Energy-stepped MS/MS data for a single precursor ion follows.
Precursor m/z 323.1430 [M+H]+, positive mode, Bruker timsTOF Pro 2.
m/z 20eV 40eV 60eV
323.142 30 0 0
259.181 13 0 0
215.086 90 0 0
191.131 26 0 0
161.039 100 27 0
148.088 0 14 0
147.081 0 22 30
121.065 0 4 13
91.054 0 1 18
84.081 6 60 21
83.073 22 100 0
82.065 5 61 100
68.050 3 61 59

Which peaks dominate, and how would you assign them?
215.086 C9H15N2O2S+; 191.131 C12H17NO+; 148.088 C10H12O+; 147.081 C10H11O+; 121.065 C8H9O+; 91.054 C7H7+; 84.081 C5H10N+; 83.073 C5H9N+
What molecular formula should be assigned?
C16H22N2O3S
Structure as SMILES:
COc1ccc(C2CCN(S(=O)(=O)CCCC#N)CC2)cc1
